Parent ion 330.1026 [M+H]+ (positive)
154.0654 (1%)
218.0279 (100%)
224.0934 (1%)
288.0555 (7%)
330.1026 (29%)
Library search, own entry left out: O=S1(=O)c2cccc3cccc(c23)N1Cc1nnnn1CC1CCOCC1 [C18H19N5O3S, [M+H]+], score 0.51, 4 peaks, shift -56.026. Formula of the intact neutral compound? C15H15N5O2S. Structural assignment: c1cc2c3c(cccc3c1)N(Cc1nnnn1CCC)S2(=O)=O. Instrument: Bruker timsTOF Pro 2. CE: 20 eV. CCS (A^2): 172.2.
